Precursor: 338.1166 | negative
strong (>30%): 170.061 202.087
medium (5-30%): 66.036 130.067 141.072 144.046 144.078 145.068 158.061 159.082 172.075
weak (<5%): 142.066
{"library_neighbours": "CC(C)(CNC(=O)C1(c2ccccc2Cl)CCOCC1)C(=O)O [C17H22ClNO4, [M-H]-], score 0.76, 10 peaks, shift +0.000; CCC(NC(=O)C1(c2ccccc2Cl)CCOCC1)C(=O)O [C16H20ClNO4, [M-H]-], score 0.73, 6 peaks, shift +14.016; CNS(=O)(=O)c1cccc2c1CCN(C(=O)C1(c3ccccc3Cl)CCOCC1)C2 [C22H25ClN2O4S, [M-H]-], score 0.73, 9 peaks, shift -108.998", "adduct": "[M-H]-", "candidate_formulas": "C17H22ClNO4 (+0.4 ppm), C16H14FN7O (-1.5 ppm), C10H22ClN7O2S (-1.6 ppm); 61 CHNOPSFCl formulas within 10 ppm", "formula": "C17H22ClNO4", "fragments": "202.087 C12H12NO2-; 170.061 C11H8NO-; 158.061 C10H8NO-; 144.046 C9H6NO-; 66.036 C4H4N-", "groups": "carboxylic acid, amide, benzene ring, aryl chloride", "smiles": "C(CCC)(NC(=O)C1(c2ccccc2Cl)CCOCC1)C(=O)O", "name": "2-{[4-(2-chlorophenyl)oxan-4-yl]formamido}pentanoic acid", "instrument": "Bruker timsTOF Pro 2", "collision_energy": "60 eV", "ccs": "180.2"}
